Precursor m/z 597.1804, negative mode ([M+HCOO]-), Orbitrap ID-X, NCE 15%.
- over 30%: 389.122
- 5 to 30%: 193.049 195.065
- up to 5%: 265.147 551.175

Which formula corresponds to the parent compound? C26H32O13. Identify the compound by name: Prinsepiol-4-O-Beta-D-Glucopyranoside. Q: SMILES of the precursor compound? COc1cc(C2OCC3(O)C(c4ccc(OC5OC(CO)C(O)C(O)C5O)c(OC)c4)OCC23O)ccc1O. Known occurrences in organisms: Valeriana prionophylla, Valeriana officinalis.
